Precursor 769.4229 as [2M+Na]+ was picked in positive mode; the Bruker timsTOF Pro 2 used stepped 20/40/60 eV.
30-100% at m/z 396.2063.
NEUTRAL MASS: 373.2166
FORMULA: C21H28FN3O2
PRECURSOR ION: C42H56F2N6NaO4+
